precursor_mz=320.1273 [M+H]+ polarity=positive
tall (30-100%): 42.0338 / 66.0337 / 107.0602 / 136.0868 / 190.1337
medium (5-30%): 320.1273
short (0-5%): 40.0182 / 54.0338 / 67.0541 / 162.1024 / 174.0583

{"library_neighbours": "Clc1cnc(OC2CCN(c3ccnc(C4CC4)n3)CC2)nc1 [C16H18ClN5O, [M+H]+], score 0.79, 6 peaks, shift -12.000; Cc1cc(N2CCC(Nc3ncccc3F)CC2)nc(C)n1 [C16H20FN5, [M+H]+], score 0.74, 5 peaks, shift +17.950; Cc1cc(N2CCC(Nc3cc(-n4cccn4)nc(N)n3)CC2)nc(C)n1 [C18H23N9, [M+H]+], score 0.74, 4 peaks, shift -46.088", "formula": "C15H18ClN5O", "fragments": "190.1337 C11H16N3+, 136.0868 C7H10N3+, 107.0602 C6H7N2+", "smiles": "c1(OC2CCN(c3cc(C)nc(C)n3)CC2)ncc(Cl)cn1", "instrument": "Orbitrap ID-X, MSn scans merged into one pseudo-MS2", "collision_energy": "merged NCE 20/30/40/60"}
